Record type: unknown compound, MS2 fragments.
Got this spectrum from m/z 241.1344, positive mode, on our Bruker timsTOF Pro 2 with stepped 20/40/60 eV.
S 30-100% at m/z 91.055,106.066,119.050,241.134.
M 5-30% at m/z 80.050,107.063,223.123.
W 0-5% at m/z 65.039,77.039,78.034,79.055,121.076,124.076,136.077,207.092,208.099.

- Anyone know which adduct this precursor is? [M+H]+
- Exact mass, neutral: 240.1263
- Propose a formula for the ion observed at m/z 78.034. C5H4N+
- Diagnostic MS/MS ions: 77.039 = phenyl
- What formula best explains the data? C15H16N2O
- Give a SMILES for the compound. Cc1cccc(C(=O)NC(C)c2cccnc2)c1
